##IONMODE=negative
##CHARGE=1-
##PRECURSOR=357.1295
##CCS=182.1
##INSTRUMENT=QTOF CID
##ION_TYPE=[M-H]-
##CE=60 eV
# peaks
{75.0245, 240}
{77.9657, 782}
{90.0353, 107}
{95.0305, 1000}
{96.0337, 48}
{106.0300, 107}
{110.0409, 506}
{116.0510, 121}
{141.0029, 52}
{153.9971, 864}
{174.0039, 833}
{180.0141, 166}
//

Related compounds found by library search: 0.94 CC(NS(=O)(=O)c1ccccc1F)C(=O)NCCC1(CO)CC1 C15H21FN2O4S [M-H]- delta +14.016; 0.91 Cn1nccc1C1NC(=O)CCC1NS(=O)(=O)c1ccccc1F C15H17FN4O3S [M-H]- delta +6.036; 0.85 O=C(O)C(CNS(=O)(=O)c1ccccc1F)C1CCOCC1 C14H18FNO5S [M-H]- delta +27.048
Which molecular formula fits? C16H23FN2O4S
Label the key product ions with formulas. 174.0039 C6H5FNO2S-; 153.9971 C6H4NO2S-; 95.0305 C6H4F-
What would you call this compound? (2S)-N-(1-cyclopropyl-1-methoxypropan-2-yl)-2-(2-fluorobenzenesulfonamido)propanamide
In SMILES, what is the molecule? N(C(=O)C(C)NS(=O)(=O)c1ccccc1F)C(C)C(OC)C1CC1
